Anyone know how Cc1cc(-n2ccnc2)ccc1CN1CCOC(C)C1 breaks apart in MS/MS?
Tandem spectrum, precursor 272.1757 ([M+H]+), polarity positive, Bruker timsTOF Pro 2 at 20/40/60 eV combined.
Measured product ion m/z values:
Intense (30-100%) at m/z 171.092 [C11H11N2+]	172.100 [C11H12N2+]	272.176 [C16H22N3O+].
Moderate (5-30%) at m/z 78.046 [C6H6+]	103.054 [C8H7+]	104.062 [C8H8+]	130.065 [C9H8N+]	144.080 [C10H10N+]	156.068 [C10H8N2+]	157.076 [C10H9N2+].
Faint (0-5%) at m/z 117.057 [C8H7N+]	159.092 [C10H11N2+].
CCS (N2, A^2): 174.9
